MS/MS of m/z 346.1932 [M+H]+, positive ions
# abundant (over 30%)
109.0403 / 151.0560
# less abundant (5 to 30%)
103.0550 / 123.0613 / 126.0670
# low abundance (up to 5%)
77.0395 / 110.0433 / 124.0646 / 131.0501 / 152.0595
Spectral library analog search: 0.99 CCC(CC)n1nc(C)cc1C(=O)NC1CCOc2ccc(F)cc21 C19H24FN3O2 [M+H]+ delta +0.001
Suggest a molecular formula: C19H24FN3O2
Best-matching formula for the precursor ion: C19H25FN3O2+
Inferred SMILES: CCC(CC)n1nc(C)cc1C(=O)NC1CCOc2c(F)cccc21
Instrument: Bruker timsTOF Pro 2
CE: 40 eV
CCS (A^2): 188.9
